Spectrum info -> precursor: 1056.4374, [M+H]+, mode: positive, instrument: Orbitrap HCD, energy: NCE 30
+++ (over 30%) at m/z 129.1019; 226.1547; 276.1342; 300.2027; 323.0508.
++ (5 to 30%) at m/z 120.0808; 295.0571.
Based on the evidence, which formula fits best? C46H65N13O12S2
Proposed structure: NCCCCC(NC(=O)C1CCCN1C(=O)C1CSSCC(N)C(=O)NC(Cc2ccc(O)cc2)C(=O)NC(Cc2ccccc2)C(=O)NC(CCC(N)=O)C(=O)NC(CC(N)=O)C(=O)N1)C(=O)NCC(N)=O
What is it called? Lypressin
